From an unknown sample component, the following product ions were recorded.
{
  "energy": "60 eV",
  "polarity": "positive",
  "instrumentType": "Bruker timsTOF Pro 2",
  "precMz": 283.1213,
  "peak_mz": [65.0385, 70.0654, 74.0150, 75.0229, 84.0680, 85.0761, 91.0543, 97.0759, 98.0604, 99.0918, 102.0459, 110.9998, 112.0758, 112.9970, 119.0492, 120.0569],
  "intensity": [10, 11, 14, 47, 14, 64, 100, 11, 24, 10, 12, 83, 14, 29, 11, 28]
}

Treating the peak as [M+H]+ leaves a neutral of 283.1213 - 1.0073 = 282.1140 Da.
Got 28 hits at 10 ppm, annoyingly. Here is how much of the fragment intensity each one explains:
C14H19ClN2O2 +1.8 ppm, 92%
C13H19N2O3P +2.5 ppm, 92%
C12H15FN4O3 +4.3 ppm, 77%
C15H14N4O2 +8.3 ppm, 74%
Both C14H19ClN2O2 and C13H19N2O3P account for the product ions equally. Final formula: C14H19ClN2O2 (+1.8 ppm, RDBE 6).
Going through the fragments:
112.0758 C6H10NO+, loss of C8H10ClNO
110.9998 C6H4Cl+, loss of C8H16N2O2
98.0604 C5H8NO+, loss of C9H12ClNO
91.0543 C7H7+, loss of C7H13ClN2O2
85.0761 C4H9N2+, loss of C10H11ClO2
84.0680 C4H8N2+, loss of C10H12ClO2
75.0229 C6H3+, loss of C8H17ClN2O2
Fragment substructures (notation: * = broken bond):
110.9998 *c1ccccc1Cl
85.0761 *C1CN(*)CCN1
84.0680 *C1CN(*)CCN1
75.0229 *c1ccccc1*
Verdict: C1CNC(C)CN1C(=O)C(C)Oc1ccccc1Cl (formula C14H19ClN2O2).
